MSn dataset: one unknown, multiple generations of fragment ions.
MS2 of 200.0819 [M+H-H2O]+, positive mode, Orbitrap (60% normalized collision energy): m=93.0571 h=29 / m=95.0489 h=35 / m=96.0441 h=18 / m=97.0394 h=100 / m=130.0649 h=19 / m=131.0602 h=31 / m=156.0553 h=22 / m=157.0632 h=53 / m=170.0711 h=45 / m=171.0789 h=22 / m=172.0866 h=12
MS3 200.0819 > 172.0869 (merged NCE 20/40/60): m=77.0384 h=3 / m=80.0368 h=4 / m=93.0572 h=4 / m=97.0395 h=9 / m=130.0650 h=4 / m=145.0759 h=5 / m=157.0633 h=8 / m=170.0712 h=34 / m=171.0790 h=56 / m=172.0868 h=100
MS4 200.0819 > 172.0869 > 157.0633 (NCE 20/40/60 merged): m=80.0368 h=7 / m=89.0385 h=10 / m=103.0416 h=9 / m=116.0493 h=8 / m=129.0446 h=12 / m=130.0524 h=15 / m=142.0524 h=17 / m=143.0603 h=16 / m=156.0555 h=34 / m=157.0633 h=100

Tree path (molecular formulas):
C11H10N3O+ -(CO)-> C10H10N3+ -(CH3)-> C9H7N3+
- Formula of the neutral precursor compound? C11H11N3O2
- Give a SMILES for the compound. Cc1cc(C(=O)O)c(C)n1-c1ncccn1
- State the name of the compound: 2,5-dimethyl-1-(pyrimidin-2-yl)-1H-pyrrole-3-carboxylic acid
